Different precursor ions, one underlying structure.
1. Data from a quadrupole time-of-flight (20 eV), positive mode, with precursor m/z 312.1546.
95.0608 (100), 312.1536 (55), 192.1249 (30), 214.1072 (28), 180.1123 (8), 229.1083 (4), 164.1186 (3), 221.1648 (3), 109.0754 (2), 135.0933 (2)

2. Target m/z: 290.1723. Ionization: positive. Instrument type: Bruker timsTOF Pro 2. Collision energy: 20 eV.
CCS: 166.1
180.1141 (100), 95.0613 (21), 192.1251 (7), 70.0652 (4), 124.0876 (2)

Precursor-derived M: 289.1654 from 312.1546 as [M+Na]+, 289.1650 from 290.1723 as [M+H]+.
- Which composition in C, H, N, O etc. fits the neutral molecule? C13H19N7O
- MS2 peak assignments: from the [M+Na]+ precursor, 214.1072 C9H13N5Na+, 192.1249 C9H14N5+, 180.1123 C9H14N3O+, 164.1186 C9H14N3+, 95.0608 C5H7N2+
- Name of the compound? 1-cyclopropyl-5-{[2-(5-ethyl-1,2,4-oxadiazol-3-yl)pyrrolidin-1-yl]methyl}-1H-1,2,3,4-tetrazole
- SMILES: CCc1nc(C2CCCN2Cc2nnnn2C2CC2)no1
